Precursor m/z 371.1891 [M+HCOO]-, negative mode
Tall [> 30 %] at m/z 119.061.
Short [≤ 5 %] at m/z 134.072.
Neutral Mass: 326.1918
Formula: C16H24F2N4O
Fragments: 134.072 C7H8N3-, 119.061 C7H7N2-
Smiles: O=C(NCCC1CCC(F)(F)CC1)NC1CCc2cn[nH]c2C1
Instrument: Bruker timsTOF Pro 2
Collision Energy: 60 eV
Ccs: 190.5
